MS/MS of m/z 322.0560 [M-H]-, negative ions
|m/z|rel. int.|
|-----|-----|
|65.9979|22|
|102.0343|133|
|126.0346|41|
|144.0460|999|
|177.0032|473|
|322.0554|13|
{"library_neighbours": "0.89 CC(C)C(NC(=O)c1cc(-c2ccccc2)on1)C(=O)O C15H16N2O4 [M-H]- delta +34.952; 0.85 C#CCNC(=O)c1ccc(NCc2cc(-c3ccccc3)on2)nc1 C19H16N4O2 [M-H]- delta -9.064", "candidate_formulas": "C13H8F3N5O2 (+0.8 ppm), C13H16F3NOS2 (+2.3 ppm), C10H10ClN9O2 (-4.1 ppm), C9H15FN5O3PS (+4.8 ppm), C13H13F4NO2S (+9.2 ppm); 76 CHNOPSFCl formulas within 10 ppm", "formula": "C13H8F3N5O2", "fragments": "177.0032 C4F3N4O-, 144.0460 C9H6NO-, 126.0346 C9H4N-", "smiles": "O=C(Nc1nnc(C(F)(F)F)[nH]1)c1cc(-c2ccccc2)on1", "name": "5-phenyl-N-[5-(trifluoromethyl)-4H-1,2,4-triazol-3-yl]-1,2-oxazole-3-carboxamide", "instrument": "Bruker timsTOF Pro 2", "collision_energy": "stepped 20/40/60 eV", "ccs": "179.6"}
